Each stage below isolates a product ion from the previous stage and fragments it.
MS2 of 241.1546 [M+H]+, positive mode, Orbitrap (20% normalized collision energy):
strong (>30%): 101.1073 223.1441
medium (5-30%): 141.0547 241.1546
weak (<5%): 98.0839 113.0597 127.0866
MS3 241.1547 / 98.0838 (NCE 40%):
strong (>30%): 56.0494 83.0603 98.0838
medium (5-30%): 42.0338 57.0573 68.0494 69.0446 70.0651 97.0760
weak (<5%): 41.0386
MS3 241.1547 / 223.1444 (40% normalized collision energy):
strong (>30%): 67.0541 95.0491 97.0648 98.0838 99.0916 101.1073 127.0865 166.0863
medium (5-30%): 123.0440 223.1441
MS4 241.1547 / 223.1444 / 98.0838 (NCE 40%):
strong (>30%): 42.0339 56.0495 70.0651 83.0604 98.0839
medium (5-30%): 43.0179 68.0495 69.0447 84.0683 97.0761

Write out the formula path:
C12H21N2O3+, minus C7H11O3 gives C5H10N2+
C12H21N2O3+, minus H2O gives C12H19N2O2+, minus C7H9O2 gives C5H10N2+
What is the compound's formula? C12H20N2O3
Assigned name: (1R,3R)-2,2-dimethyl-3-(4-methylpiperazine-1-carbonyl)cyclopropane-1-carboxylic acid
Proposed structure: CN1CCN(C(=O)C2C(C(=O)O)C2(C)C)CC1
